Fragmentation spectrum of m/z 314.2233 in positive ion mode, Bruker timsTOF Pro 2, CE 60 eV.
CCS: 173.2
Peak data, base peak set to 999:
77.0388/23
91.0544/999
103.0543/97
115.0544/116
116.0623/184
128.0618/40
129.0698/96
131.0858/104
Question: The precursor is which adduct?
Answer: [M+H]+
Question: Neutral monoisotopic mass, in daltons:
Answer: 313.2154
Question: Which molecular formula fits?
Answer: C19H27N3O
Question: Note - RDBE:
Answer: 8
Question: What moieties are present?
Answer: amide; secondary amine; tertiary amine; benzene ring; piperazine; pyrrolidine
Question: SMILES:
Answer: N1CCC(N2CCN(C(=O)C3(Cc4ccccc4)CC3)CC2)C1
